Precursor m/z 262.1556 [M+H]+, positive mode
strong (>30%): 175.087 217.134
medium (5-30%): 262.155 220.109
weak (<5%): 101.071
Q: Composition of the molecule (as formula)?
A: C14H19N3O2
Q: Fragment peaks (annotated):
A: 220.109 C11H14N3O2+; 217.134 C13H17N2O+; 175.087 C10H11N2O+
Q: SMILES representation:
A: CC(C)N(CCOc1ccc(C#N)cc1)CC(N)=O
Q: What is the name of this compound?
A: 2-{[2-(4-cyanophenoxy)ethyl](propan-2-yl)amino}acetamide
Q: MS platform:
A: Bruker timsTOF Pro 2
Q: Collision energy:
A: 20 eV
Q: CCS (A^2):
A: 167.5
